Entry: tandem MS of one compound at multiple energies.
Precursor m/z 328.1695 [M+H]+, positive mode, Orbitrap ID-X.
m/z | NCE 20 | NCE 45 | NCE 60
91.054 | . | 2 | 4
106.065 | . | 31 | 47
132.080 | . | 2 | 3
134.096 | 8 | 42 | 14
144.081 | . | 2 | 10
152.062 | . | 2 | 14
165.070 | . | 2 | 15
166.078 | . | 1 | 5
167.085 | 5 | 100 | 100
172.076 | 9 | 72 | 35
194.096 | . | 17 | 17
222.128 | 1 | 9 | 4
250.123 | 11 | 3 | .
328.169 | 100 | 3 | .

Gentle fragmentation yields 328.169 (C23H22NO+) as the main ion, while stronger fragmentation makes 167.085 (C13H11+) the main ion.
{"formula": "C23H21NO", "smiles": "O=C(C(c1ccccc1)c1ccccc1)N1CCCc2ccccc21"}
